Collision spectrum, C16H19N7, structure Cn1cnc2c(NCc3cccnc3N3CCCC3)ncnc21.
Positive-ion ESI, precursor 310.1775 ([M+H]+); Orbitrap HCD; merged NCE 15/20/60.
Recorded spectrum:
ProductMz: 161.1073 110.0598 149.1073 146.0838 310.1782 159.0916 133.0759 92.0493 144.0807 132.0806
Relative intensity: 100.0 22.0 13.0 10.2 7.7 5.0 3.5 3.0 2.6 2.0
ann: [C10H13N2+] - [C9H13N2+] [C9H10N2+] [C16H20N7+] [C10H11N2+] [C8H9N2+] [C6H6N+] [C10H10N+] [C9H10N+]
